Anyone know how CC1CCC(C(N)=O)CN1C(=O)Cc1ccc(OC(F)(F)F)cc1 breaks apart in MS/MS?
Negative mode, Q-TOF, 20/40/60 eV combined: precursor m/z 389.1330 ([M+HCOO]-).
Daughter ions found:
84.990 8 CF3O-
132.021 19 C8H4O2-
132.046 3
141.104 44 C7H13N2O-
158.062 2
196.010 2
201.017 75 C9H4F3O2-
253.066 2
315.048 2
317.032 2
343.128 100 C16H18F3N2O3-
389.128 2
